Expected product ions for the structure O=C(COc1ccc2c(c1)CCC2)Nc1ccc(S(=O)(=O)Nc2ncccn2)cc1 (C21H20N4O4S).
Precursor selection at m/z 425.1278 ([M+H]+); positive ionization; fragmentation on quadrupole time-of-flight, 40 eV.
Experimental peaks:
30-100%:
133.0657 [C9H9O+]
5-30%:
96.0564 [C4H6N3+]	104.0502 [C7H6N+]	105.0707 [C8H9+]	106.0667 [C7H8N+]	117.0708 [C9H9+]	119.0863 [C9H11+]	132.0502	134.0650	140.0171 [C6H6NOS+]	145.0657 [C10H9O+]	147.0814 [C10H11O+]	158.0027 [C4H4N3O2S+]	220.1130 [C16H14N+]	225.0781	227.0934	238.1239 [C16H16NO+]	291.0552	425.1284 [C21H21N4O4S+]
0-5%:
226.0847
